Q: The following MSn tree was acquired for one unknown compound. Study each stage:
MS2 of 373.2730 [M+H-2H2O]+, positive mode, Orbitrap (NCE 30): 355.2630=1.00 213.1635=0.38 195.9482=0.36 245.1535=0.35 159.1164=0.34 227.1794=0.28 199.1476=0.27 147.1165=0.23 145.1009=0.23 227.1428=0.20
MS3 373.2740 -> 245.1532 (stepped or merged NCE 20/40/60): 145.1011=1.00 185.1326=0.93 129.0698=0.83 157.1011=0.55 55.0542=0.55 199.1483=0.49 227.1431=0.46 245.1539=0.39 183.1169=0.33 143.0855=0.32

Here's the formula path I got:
C24H37O3+ -(C8H16O)-> C16H21O2+
Q: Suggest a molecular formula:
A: C24H40O5
Q: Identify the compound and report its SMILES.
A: CC(CCC(=O)O)C1CCC2C3C(O)CC4CC(O)CCC4(C)C3CC(O)C12C
Q: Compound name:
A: cholic acid
